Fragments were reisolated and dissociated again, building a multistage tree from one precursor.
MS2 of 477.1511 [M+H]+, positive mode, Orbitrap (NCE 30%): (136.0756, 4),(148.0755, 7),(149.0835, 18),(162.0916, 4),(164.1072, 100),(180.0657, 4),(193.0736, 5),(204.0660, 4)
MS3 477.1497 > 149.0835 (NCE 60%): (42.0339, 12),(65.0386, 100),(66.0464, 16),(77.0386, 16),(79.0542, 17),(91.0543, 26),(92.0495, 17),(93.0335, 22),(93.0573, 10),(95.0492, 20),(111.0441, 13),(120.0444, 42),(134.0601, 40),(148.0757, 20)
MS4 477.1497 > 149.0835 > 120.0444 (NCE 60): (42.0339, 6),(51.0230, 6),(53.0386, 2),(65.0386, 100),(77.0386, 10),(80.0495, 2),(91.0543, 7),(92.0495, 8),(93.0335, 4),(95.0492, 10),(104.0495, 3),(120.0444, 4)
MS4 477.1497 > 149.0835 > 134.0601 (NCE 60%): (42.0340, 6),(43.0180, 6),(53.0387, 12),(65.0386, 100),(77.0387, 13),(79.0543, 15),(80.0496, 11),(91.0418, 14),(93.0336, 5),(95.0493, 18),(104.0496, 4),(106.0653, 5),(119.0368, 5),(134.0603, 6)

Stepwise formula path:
C22H25N2O10+ -(C13H14NO9)-> C9H11NO+ -(C2H5)-> C7H6NO+
C22H25N2O10+ -(C13H14NO9)-> C9H11NO+ -(CH3)-> C8H8NO+
1. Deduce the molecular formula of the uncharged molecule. C22H24N2O10
2. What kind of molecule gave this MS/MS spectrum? Organic acids and derivatives > Carboxylic acids and derivatives > Tetracarboxylic acids and derivatives
3. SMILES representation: O=C(O)CN(CC(=O)O)c1ccccc1OCCOc1ccccc1N(CC(=O)O)CC(=O)O
4. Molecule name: BAPTA
